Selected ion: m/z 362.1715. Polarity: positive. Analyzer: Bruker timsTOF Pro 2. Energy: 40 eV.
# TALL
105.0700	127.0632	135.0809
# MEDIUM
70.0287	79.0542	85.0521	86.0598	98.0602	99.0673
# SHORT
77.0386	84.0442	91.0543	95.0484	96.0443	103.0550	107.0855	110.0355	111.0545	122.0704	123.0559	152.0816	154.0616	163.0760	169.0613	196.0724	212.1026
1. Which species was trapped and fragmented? [M+H]+
2. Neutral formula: C18H23N3O5
3. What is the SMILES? n1oc(COC)nc1C1COCCN1C(=O)COc1c(C)cccc1C
